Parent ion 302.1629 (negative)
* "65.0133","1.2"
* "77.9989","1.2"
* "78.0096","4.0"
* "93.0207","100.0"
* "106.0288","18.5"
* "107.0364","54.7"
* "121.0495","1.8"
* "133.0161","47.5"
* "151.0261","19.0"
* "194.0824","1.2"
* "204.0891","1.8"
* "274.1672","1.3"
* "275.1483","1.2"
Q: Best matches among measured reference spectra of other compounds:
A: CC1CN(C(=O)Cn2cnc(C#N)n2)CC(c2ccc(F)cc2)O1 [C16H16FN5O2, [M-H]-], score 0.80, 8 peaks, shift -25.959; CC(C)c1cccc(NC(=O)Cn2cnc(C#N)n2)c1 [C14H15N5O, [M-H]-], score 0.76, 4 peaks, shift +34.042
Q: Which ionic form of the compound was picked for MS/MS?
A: [M-H]-
Q: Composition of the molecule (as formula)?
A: C15H21N5O2
Q: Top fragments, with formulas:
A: 133.0161 C5HN4O-; 107.0364 C4H3N4-; 93.0207 C3HN4-; 78.0096 C3N3-
Q: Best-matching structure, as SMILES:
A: CC1(C)CN(C(=O)Cn2cnc(C#N)n2)CC2(CCCC2)O1
Q: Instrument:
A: Bruker timsTOF Pro 2
Q: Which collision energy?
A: 40 eV
Q: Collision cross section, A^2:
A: 177.2
